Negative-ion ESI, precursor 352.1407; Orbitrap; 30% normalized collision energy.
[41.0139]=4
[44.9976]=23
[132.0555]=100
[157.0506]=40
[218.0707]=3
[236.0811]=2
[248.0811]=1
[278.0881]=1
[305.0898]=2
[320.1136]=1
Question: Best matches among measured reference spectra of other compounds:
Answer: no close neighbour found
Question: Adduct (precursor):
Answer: [M-H]-
Question: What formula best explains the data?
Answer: C18H19N5O3
Question: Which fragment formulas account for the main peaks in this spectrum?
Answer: 41.0139 CHN2-
Question: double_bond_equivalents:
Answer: 12
Question: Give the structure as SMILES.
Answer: COc1cc(OC)c(C2N=C(N)Nc3nc4ccccc4n32)cc1OC
Question: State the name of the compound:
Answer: 4-(2,4,5-trimethoxyphenyl)-1,4-dihydro[1,3,5]triazino[1,2-a]benzimidazol-2-amine
